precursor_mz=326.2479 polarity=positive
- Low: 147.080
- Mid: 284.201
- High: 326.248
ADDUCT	[M+H]+
FORMULA	C22H31NO
FRAGMENTS	284.201 C19H26NO+
NAME	tolterodine
SMILES	Cc1ccc(O)c(C(CCN(C(C)C)C(C)C)c2ccccc2)c1
INSTRUMENT	Orbitrap ID-X
COLLISION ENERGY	NCE 20%
